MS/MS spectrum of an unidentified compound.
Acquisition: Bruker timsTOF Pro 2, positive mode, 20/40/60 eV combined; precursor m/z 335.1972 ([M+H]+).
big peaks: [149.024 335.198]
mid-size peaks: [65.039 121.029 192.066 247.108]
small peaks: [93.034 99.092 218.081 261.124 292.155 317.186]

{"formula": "C18H26N2O4", "smiles": "CC(C)(C)C(O)CN1CCN(C(=O)c2cccc3c2OCO3)CC1", "name": "1-[4-(1,3-dioxaindane-4-carbonyl)piperazin-1-yl]-3,3-dimethylbutan-2-ol"}
